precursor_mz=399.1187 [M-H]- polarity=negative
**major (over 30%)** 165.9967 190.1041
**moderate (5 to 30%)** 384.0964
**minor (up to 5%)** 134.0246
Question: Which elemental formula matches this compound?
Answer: C21H21FN2O3S
Question: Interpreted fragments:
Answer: 384.0964 C20H17FN2O3S-; 190.1041 C12H13FN-; 165.9967 C7H4NO2S-
Question: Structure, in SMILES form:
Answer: CS(=O)c1ccc(NC(=O)C(=O)N2CC3(CCCC3)c3c(F)cccc32)cc1
Question: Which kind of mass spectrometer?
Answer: Bruker timsTOF Pro 2
Question: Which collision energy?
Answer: 40 eV
Question: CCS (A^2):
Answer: 200.8
